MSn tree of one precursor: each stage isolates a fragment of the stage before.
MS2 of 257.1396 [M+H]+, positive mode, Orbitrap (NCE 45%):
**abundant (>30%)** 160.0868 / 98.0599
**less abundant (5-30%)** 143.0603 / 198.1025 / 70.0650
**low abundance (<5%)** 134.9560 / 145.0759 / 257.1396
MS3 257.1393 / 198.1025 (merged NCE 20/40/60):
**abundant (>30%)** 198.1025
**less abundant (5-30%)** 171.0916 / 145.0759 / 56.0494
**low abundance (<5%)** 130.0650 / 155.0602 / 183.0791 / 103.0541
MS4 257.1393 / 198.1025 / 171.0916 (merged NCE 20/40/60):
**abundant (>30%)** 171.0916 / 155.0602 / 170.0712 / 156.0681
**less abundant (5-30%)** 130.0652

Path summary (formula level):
C14H17N4O+, minus C2H5NO gives C12H12N3+, minus CHN gives C11H11N2+
FORMULA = C14H16N4O
SMILES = N(c1ncnc2ccc(C)cc12)C1CC(=O)N(C)C1
